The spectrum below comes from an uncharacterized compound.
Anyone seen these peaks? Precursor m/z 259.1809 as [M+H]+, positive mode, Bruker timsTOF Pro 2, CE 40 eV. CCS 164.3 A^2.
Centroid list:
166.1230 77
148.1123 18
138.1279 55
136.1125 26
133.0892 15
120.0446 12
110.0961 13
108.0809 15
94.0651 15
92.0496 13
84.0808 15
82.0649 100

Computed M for [M+H]+: 259.1809 - 1.0073 = 258.1736
The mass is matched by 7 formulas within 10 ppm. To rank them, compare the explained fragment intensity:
C16H22N2O +1.6 ppm, 100%
C9H19FN8 +7.6 ppm, 97%
C13H23FN2O2 -2.8 ppm, 85%
Going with C16H22N2O here - most fragments fit it, +1.6 ppm off, RDBE 7.
Top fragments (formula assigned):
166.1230 C10H16NO+, loss of C6H7N
148.1123 C10H14N+, loss of C6H9NO
138.1279 C9H16N+, loss of C7H7NO
136.1125 C9H14N+, loss of C7H9NO
82.0649 C5H8N+, loss of C11H15NO
Structural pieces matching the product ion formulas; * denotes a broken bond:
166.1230 *C(=O)C1CCN(CC(=C)C)CC1
138.1279 *C1CCN(CC(=C)C)CC1
136.1125 *C1CCN(CC(=C)C)CC1
Answer: 1-(2-methylprop-2-en-1-yl)-N-phenylpiperidine-4-carboxamide; C16H22N2O; C1CC(C(=O)Nc2ccccc2)CCN1CC(=C)C
